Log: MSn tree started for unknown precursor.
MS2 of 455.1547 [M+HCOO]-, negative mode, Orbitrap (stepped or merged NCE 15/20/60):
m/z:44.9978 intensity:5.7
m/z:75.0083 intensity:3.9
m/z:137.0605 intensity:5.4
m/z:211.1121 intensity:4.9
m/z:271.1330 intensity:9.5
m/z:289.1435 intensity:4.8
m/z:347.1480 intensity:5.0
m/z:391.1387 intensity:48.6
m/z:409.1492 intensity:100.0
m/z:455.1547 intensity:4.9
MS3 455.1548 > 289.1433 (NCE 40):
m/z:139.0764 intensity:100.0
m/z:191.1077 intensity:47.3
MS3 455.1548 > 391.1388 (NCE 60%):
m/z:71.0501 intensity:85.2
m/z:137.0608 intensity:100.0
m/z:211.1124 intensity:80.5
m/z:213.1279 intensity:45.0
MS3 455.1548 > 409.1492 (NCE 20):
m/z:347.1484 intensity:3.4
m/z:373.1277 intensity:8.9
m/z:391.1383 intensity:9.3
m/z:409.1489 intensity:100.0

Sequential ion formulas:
C21H27O11- -(C4H6O7)-> C17H21O4-
C21H27O11- -(CH4O3)-> C20H23O8-
C21H27O11- -(CH2O2)-> C20H25O9-
Molecular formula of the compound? C20H26O9. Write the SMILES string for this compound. CC1=CC(=O)C(O)C2(C)C1CC1OC(=O)C(O)C3(O)C4(C)OCC13C2C(O)C4O. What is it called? Bruceine D.
